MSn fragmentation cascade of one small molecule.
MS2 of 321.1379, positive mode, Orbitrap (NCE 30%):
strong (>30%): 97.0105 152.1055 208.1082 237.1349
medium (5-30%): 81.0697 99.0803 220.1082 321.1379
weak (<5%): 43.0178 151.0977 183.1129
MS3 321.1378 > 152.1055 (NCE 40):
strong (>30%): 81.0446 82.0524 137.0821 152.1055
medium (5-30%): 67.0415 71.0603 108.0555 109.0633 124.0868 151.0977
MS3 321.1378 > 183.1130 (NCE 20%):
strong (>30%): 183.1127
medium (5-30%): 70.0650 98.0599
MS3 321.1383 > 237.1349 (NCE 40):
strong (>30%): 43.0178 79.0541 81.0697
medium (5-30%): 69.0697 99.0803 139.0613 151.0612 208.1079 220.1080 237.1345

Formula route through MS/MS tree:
C15H21N4O2S+ -(C8H9O2S)-> C7H12N4+
C15H21N4O2S+ -(C4H4S)-> C11H17N4O2+
- Precursor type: [M+H]+
- So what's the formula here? C15H20N4O2S
- Report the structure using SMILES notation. O=C(NCc1cccs1)Nc1cnn(CC2CCCCO2)c1
